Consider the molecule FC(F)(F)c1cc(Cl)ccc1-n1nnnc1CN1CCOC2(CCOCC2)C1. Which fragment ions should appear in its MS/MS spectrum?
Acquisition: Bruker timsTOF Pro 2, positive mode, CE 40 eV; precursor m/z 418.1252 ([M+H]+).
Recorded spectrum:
m/z       rel. int. annotation
67.054    2         C5H7+
97.065    19        C6H9O+
140.107   2         C8H14NO+
170.118   100       C9H16NO2+
Ion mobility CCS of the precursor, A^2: 193.1
